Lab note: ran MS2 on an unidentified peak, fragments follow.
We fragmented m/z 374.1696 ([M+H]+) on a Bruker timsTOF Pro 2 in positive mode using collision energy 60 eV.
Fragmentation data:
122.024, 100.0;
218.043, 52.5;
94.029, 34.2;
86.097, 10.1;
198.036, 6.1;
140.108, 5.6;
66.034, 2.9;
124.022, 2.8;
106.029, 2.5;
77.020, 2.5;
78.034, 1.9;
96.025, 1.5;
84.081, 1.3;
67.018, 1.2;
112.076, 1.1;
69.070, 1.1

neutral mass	373.1613
precursor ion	C17H23F3N3O3+
fragments	218.043 C9H7F3NO2+; 198.036 C9H6F2NO2+; 140.108 C8H14NO+; 94.029 C5H4NO+; 86.097 C5H12N+
formula	C17H22F3N3O3
rdbe	7
groups	amide, pyridine, piperidine, trifluoromethyl
smiles	CC(Oc1ncccc1C(=O)NCCC(=O)N1CCCCC1)C(F)(F)F
